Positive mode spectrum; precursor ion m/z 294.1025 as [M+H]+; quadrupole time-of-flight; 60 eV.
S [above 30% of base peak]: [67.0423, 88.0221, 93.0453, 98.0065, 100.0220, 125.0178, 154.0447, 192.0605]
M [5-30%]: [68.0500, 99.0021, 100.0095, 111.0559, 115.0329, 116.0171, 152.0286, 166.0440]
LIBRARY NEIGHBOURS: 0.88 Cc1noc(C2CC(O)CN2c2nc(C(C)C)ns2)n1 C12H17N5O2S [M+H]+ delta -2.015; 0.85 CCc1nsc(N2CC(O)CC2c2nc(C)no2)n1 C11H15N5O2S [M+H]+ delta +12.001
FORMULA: C12H15N5O2S
FRAGMENTS: 192.0605 C9H10N3S+; 154.0447 C6H8N3S+; 125.0178 C5H5N2S+; 93.0453 C5H5N2+; 67.0423 C4H5N+
SMILES: Cc1noc(C2CC(O)CN2c2nc(C3CC3)ns2)n1
